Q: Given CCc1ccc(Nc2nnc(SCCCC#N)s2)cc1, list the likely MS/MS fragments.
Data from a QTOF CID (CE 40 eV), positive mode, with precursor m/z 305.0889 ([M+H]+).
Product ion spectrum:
m/e|abundance|assignment
120.0812|1.000|C8H10N+
131.0608|0.984|
147.0921|0.961|
146.0846|0.768|
238.0465|0.730|C10H12N3S2+
222.0159|0.713|C9H8N3S2+
119.0608|0.670|
163.0371|0.648|
179.0642|0.600|
164.0532|0.589|
151.0328|0.566|
237.0395|0.504|C10H11N3S2+
106.0653|0.480|C7H8N+
93.0701|0.397|C7H9+
150.0249|0.377|
105.0698|0.202|C8H9+
